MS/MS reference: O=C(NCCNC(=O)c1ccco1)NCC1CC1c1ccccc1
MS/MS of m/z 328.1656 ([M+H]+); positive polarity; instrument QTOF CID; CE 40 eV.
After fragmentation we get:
+++ (30-100%)	95.013 [C5H3O2+] 131.086 [C10H11+] 138.055 [C7H8NO2+]
++ (5-30%)	91.054 [C7H7+]
+ (0-5%)	116.062 [C9H8+] 129.070 [C10H9+] 155.082 [C7H11N2O2+] 181.061 [C8H9N2O3+]
CCS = 179.8
